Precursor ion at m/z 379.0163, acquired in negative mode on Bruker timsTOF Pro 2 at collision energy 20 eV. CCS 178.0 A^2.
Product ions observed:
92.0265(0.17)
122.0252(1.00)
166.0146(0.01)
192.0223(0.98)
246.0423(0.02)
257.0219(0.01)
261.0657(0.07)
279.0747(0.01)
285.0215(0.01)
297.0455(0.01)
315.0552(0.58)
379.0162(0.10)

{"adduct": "[M-H]-", "precursor_ion": "C16H12ClN2O5S-", "neutral_losses": "O2S (sulfur dioxide) to 315.0552", "formula": "C16H13ClN2O5S", "groups": "amide, nitro, benzene ring, aryl chloride", "smiles": "CN(C(=O)c1cccc([N+](=O)[O-])c1)C1CS(=O)(=O)c2ccc(Cl)cc21"}
